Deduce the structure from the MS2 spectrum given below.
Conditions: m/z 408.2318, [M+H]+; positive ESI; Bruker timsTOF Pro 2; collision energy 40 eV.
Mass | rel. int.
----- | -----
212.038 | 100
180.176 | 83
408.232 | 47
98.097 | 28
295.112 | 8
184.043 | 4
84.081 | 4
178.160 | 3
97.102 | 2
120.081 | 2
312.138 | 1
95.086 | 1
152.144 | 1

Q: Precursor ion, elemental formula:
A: C21H34N3O3S+
Q: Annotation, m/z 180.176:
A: C12H22N+
Q: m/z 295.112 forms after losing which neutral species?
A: C7H15N
Q: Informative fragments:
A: 84.081 = tetrahydropyridinium (piperidine type)
Q: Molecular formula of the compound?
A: C21H33N3O3S
Q: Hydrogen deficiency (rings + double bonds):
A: 7
Q: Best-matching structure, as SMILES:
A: Cc1cc(S(N)(=O)=O)cc(C(=O)NC2CCN(CC3CCCCC3)CC2)c1C
Q: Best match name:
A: N-[1-(cyclohexylmethyl)piperidin-4-yl]-2,3-dimethyl-5-sulfamoylbenzamide
